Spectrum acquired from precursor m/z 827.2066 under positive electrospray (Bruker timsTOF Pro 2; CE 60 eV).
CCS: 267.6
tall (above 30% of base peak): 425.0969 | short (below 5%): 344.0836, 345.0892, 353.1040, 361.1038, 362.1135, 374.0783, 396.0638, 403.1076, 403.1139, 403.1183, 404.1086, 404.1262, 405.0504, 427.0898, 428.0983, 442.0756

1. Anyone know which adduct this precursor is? [2M+Na]+
2. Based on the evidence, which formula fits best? C20H22N2O3S2
3. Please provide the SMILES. CCOc1ccc(-c2nc(-c3ccc(CCNC(C)=O)s3)cs2)cc1OC
